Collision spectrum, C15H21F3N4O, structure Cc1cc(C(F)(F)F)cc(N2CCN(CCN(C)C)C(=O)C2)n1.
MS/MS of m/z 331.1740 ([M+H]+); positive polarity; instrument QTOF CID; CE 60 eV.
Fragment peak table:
- intense (over 30%): 215.080 [C10H10F3N2+], 160.037 [C7H5F3N+]
- moderate (5 to 30%): 203.080 [C9H10F3N2+], 201.064 [C9H8F3N2+], 189.064 [C8H8F3N2+], 187.048 [C8H6F3N2+], 178.048, 140.031 [C7H4F2N+], 122.037, 121.029, 110.072, 77.039
- faint (up to 5%): 227.079 [C11H10F3N2+], 214.072 [C10H9F3N2+], 200.056 [C9H7F3N2+], 137.082, 120.025, 98.061 [C5H8NO+], 84.081 [C5H10N+], 84.056
CCS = 179.5
